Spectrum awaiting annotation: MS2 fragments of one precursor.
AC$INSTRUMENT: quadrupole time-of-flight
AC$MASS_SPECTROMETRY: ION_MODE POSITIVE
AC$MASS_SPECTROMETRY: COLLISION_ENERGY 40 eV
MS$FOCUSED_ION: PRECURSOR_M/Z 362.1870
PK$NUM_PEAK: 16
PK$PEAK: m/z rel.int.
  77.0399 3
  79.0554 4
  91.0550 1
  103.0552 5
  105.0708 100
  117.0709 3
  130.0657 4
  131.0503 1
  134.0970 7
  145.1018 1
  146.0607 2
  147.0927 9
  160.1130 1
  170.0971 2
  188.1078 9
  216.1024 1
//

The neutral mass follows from [M+H]+ as 362.1870 - 1.0073 = 361.1797 Da.
Of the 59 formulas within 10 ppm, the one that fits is C22H23N3O2 (+1.9 ppm, RDBE 13).
Formulas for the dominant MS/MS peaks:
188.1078 C12H14NO+, loss of C10H10N2O
147.0927 C9H11N2+, loss of C13H13NO2
134.0970 C9H12N+, loss of C13H12N2O2
130.0657 C9H8N+, loss of C13H16N2O2
117.0709 C9H9+, loss of C13H15N3O2
105.0708 C8H9+, loss of C14H15N3O2
103.0552 C8H7+, loss of C14H17N3O2
79.0554 C6H7+, loss of C16H17N3O2
Output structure CCc1ccc(-c2noc(C3CC(=O)N(CCc4ccccc4)C3)n2)cc1, formula C22H23N3O2.
